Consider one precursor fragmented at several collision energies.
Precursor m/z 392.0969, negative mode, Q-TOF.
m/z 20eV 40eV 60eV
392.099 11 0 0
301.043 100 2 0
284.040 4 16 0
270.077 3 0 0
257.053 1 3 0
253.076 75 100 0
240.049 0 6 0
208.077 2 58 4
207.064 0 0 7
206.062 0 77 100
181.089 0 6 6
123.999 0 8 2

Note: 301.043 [C15H11NO4S-] is the top peak at low CE, replaced by 206.062 [C14H8NO-] once the energy is high.
adduct: [M-H]-
formula: C22H19NO4S
smiles: O=C(O)c1cccc(C(=O)Nc2cccc(CS(=O)Cc3ccccc3)c2)c1
